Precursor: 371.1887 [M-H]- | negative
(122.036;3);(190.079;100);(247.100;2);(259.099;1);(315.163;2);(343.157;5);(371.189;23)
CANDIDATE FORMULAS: C20H25FN4O2 (-0.5 ppm), C14H27F3N4O4 (-6.6 ppm), C17H29FN4O2S (-9.5 ppm); 60 CHNOPSFCl formulas within 10 ppm
FORMULA: C20H25FN4O2
FRAGMENTS: 343.157 C18H20FN4O2-; 190.079 C10H9FN3-; 122.036 C5H4N3O-
NAME: N-[1-(4-fluorophenyl)-3-methyl-1H-pyrazol-5-yl]-2-{4-hydroxy-1-azaspiro[4.4]nonan-1-yl}acetamide
SMILES: Cc1cc(NC(=O)CN2CCC(O)C23CCCC3)n(-c2ccc(F)cc2)n1
INSTRUMENT: Bruker timsTOF Pro 2
COLLISION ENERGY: 40 eV
CCS: 196.4
